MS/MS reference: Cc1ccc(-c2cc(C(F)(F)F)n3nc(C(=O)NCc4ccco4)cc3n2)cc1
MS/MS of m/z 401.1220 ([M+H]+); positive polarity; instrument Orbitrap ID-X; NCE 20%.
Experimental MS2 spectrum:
+++ (above 30% of base peak) | 81.0330 [C5H5O+]
++ (5-30%) | 333.0956 [C16H12F3N4O+]; 322.0797
+ (below 5%) | 53.0382 [C4H5+]
